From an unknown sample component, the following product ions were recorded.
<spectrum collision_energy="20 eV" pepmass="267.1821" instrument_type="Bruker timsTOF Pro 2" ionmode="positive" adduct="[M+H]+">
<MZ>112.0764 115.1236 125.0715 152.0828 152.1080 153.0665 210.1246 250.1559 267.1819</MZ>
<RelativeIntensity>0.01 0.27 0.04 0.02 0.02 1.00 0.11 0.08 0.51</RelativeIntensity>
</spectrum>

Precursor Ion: C13H23N4O2+
Fragments: 210.1246 C10H16N3O2+; 153.0665 C7H9N2O2+; 115.1236 C6H15N2+
Formula: C13H22N4O2
Groups: amide, secondary amine, piperazine
Name: 1-(3,5-dimethylpiperazin-1-yl)-4-(3-methyl-1,2,4-oxadiazol-5-yl)butan-1-one
Smiles: Cc1noc(CCCC(=O)N2CC(C)NC(C)C2)n1
